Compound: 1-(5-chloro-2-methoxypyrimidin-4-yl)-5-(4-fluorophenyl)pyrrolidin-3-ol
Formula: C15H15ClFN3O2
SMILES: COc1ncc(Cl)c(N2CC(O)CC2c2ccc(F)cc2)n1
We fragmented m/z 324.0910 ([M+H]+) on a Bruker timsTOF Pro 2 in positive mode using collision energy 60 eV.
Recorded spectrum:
102.010 18
115.007 58
116.014 72
127.056 97
128.000 26
128.984 30
132.057 24
133.046 25 C9H6F+
134.086 27
143.000 60 C5H4ClN2O+
144.009 55
145.019 55
146.052 100 C10H7F+
200.090 22
228.067 25
Ion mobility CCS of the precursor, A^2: 167.8
